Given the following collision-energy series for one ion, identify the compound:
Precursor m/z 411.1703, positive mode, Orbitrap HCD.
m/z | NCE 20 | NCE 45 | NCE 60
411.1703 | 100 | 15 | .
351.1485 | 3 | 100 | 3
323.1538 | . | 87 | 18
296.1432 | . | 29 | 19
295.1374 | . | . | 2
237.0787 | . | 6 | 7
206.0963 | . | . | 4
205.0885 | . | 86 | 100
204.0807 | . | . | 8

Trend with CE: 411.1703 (C26H23N2O3+) dominant early, 205.0885 (C15H11N+) dominant late.
adduct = [M+H]+
fragments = 351.1485 C24H19N2O+, 323.1538 C23H19N2+, 205.0885 C15H11N+
formula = C26H22N2O3
smiles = COC(=O)C(Cc1ccccc1)NC(=O)c1cc(-c2ccccc2)nc2ccccc12
